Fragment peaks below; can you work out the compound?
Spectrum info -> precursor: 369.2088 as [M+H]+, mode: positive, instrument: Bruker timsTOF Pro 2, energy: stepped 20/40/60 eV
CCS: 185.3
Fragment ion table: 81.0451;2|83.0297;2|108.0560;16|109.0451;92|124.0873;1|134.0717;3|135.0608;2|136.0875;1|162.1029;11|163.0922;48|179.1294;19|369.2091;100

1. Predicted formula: C21H25FN4O
2. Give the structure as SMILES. O=C(NC1CCN(c2cccnn2)CC1)C1(c2ccccc2F)CCCC1
3. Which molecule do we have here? 1-(2-fluorophenyl)-N-[1-(pyridazin-3-yl)piperidin-4-yl]cyclopentane-1-carboxamide
